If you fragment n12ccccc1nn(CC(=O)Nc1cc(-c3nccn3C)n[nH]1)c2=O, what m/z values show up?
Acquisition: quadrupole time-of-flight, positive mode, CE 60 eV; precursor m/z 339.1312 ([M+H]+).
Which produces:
[78.0344] 0.52; [107.0609] 0.33;
[119.0613] 0.49; [120.0606] 0.27;
[134.0722] 0.74; [148.0517] 0.13;
[174.0786] 0.22; [190.0737] 1.00
